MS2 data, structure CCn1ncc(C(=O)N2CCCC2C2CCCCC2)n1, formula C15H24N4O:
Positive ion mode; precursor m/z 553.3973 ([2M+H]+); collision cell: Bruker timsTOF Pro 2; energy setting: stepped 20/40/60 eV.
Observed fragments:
strong (>30%): 277.2028 [C15H25N4O+]
medium (5-30%): 124.0508 [C5H6N3O+] 153.0778 [C6H9N4O+]
weak (<5%): 95.0858 [C7H11+] 141.0776 [C5H9N4O+]
Ion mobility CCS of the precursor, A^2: 235.8
